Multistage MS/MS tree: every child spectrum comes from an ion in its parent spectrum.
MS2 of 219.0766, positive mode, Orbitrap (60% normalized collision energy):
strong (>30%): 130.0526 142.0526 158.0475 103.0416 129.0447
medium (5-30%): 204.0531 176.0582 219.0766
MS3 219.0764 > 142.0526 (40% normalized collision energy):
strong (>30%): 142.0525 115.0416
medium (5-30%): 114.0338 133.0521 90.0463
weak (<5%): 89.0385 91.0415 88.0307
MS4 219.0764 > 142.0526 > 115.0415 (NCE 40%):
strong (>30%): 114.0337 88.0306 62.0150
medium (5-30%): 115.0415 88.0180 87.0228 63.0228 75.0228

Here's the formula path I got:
C11H11N2O3+ -(C2H5O3)-> C9H6N2+ -(CHN)-> C8H5N+
PRECURSOR_TYPE: [M+H]+. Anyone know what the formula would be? C11H10N2O3. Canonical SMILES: c1ccc(OC)cc1-n1ccc(C(=O)O)n1.
